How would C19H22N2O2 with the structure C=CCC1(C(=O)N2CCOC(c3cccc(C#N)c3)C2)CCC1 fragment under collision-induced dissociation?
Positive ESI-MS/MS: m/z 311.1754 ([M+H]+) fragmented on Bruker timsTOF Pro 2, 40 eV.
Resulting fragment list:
large [above 30% of base peak]: m/z 67.0545, 95.0861
medium [5-30%]: m/z 65.0389, 70.0291, 77.0388, 79.0543, 81.0698, 91.0544, 93.0705, 95.0496, 116.0503, 118.0663, 130.0661, 146.0610, 154.0657, 157.0768, 171.0922, 212.1080, 255.1488, 283.1441
CCS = 177.5
